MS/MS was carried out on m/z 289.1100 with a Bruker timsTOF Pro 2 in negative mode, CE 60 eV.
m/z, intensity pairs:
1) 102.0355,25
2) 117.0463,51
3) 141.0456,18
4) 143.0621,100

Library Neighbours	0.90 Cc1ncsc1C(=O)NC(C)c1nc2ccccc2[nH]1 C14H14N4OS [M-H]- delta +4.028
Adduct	[M-H]-
Candidate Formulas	C17H14N4O (+1.8 ppm), C14H15FN4O2 (-2.2 ppm), C8H21Cl2FN6 (-5.5 ppm), C14H20F2O2S (+7.1 ppm), C13H20ClFN2O2 (-8.5 ppm); 30 CHNOPSFCl formulas within 10 ppm
Formula	C17H14N4O
Smiles	CC(NC(=O)c1ccc(C#N)cc1)c1nc2ccccc2[nH]1
